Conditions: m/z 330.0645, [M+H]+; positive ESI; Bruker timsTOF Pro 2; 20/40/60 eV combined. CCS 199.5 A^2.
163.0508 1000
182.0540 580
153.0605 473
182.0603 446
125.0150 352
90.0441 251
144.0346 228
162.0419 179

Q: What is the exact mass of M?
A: 329.0567
Q: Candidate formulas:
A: C16H12ClN3O3 (+1.5 ppm), C14H17ClNO4P (-3.5 ppm), C16H15Cl2F2N (+6.9 ppm), C14H11ClF3N3O (+9.0 ppm); 81 CHNOPSFCl formulas within 10 ppm
Q: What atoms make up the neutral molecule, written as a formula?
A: C16H12ClN3O3
Q: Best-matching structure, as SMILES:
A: O=C(NCc1cccc(Cl)c1)c1ccc2[nH]c(=O)c(=O)[nH]c2c1
